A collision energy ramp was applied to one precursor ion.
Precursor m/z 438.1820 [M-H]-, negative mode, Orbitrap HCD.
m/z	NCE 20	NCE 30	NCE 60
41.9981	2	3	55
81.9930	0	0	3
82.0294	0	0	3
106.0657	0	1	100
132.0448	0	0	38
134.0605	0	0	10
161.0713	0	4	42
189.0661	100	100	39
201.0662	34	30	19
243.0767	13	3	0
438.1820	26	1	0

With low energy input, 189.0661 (C10H9N2O2-) is the prominent product ion; with high energy input, 106.0657 (C7H8N-) is.
Question: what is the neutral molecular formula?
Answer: C27H25N3O3
Question: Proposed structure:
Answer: Cc1cccc(N2C(=O)NC(CCC(=O)N3Cc4ccccc4-c4ccccc4C3)C2=O)c1
